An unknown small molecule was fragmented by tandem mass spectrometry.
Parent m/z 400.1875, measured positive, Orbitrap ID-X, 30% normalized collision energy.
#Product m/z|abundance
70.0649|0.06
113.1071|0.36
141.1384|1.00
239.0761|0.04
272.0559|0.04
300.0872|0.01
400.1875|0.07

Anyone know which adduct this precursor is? [M+H]+. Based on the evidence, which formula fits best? C22H29N3S2. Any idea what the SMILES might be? CCSc1ccc2c(c1)N(CCCN1CCN(C)CC1)c1ccccc1S2. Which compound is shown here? thiethylperazine.
